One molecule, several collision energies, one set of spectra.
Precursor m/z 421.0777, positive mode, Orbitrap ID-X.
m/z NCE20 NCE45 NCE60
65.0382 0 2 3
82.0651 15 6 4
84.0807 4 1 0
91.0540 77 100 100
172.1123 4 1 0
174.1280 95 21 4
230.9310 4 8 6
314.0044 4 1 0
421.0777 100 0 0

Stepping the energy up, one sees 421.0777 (C19H22IN2O+) lose its lead to 91.0540 (C7H7+).
adduct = [M+H]+
fragments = 174.1280 C12H16N+, 91.0540 C7H7+, 82.0651 C5H8N+
formula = C19H21IN2O
class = Benzylpiperidines
smiles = O=C(NC1CCN(Cc2ccccc2)CC1)c1ccc(I)cc1
name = 4-IBP
